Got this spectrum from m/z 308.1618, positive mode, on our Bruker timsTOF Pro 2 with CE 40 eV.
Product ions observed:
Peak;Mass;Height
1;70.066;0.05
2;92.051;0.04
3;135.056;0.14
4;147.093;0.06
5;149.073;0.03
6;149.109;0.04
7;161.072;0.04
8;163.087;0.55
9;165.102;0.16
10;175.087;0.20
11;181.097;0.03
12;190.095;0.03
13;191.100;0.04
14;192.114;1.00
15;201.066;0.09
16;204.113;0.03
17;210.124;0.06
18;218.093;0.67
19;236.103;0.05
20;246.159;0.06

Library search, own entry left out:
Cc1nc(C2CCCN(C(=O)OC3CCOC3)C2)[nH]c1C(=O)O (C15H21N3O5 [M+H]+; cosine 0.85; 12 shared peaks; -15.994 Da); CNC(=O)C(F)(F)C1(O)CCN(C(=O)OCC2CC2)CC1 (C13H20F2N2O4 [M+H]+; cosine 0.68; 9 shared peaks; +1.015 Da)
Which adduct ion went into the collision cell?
[M+H]+
Possible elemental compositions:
C14H26ClNO4 (-1.7 ppm), C15H21N3O4 (+4.3 ppm), C15H21F4NO (-4.6 ppm), C13H23F2N3OS (+5.0 ppm), C10H22ClN7O2 (+7.1 ppm); 23 CHNOPSFCl formulas within 10 ppm
What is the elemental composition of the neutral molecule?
C15H21N3O4
Predicted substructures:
carboxylic acid; carbamate; piperidine; imidazole
Assigned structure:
Cc1nc(C2CCCN(C(=O)OCC3CC3)C2)[nH]c1C(=O)O
